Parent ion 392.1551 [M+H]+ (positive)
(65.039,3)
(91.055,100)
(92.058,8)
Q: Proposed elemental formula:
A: C21H21N5OS
Q: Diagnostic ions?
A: 91.055 = benzyl/tropylium
Q: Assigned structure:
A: N#Cc1cccc(CSc2nnc(N3CCOCC3)n2Cc2ccccc2)c1
Q: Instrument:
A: Bruker timsTOF Pro 2
Q: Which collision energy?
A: 60 eV
Q: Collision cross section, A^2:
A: 188.4
